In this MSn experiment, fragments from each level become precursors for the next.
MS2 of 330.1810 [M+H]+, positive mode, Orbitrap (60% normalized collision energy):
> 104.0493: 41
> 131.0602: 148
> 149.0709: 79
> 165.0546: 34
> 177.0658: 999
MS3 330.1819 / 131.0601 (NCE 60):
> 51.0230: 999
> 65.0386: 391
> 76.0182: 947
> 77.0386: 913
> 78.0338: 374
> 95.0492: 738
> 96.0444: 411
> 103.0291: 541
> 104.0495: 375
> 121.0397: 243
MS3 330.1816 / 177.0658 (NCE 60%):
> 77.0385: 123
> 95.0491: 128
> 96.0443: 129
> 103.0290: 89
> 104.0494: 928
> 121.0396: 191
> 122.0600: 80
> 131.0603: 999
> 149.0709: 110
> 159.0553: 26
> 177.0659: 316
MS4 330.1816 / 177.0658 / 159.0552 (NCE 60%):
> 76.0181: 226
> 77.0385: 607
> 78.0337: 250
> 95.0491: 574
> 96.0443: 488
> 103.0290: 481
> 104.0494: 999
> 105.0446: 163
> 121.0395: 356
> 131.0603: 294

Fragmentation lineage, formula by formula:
C18H24N3O3+, minus C10H17NO3 gives C8H7N2+
FORMULA	C18H23N3O3
SMILES	Cc1cccc2nc(C(=O)N3CCCC(C(C)(C)C(=O)O)C3)cn12
